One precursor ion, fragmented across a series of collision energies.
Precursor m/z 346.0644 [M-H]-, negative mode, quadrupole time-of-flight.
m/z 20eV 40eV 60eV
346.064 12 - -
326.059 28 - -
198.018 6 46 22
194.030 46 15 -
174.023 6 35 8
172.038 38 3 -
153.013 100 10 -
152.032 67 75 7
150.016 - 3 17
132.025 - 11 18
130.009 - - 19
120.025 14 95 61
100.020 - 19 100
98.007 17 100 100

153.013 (C6H5N2OS-) is most intense at low collision energy but is overtaken by 98.007 (C4H4NS-) at high collision energy.
Fragments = 326.059 C14H11F3N3OS-; 198.018 C9H3F3NO-; 194.030 C9H4F2N2O-; 172.038 C8H5F3N-; 153.013 C6H5N2OS-; 152.032 C8H4F2N-; 150.016 C8H2F2N-; 132.025 C8H3FN-
Formula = C14H13F4N3OS
Smiles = Cc1csc(CNC(=O)NC(c2ccc(F)cc2)C(F)(F)F)n1
Name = 3-[(4-methyl-1,3-thiazol-2-yl)methyl]-1-[(1S)-2,2,2-trifluoro-1-(4-fluorophenyl)ethyl]urea
